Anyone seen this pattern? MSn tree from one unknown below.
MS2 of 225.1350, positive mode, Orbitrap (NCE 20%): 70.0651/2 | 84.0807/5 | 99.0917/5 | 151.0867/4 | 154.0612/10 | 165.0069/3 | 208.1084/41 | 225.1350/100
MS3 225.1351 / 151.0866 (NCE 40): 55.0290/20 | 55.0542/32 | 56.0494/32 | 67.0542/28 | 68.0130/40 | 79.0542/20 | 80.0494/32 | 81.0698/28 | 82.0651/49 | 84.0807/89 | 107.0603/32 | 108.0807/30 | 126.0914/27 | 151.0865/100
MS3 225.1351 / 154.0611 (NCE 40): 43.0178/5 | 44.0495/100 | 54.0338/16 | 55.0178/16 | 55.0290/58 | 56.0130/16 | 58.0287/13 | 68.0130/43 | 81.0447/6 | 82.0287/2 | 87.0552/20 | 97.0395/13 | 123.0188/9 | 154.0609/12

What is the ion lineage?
C10H17N4O2+, minus C4H9N gives C6H8N3O2+
The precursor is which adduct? [M+H]+
Which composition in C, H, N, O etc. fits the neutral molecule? C10H16N4O2
Resolved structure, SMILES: c1(=O)cc(N2CCC(N)CC2)[nH]c(=O)n1C
